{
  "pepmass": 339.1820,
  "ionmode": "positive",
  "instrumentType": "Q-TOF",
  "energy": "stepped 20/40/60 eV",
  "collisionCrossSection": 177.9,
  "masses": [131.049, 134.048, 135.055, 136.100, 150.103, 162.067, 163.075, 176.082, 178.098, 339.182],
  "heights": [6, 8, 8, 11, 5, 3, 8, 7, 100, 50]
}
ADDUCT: [M+H]+
FORMULA: C19H22N4O2
SMILES: CN(Cc1cc2ccccc2o1)C(=O)NCc1ccnc(N(C)C)c1
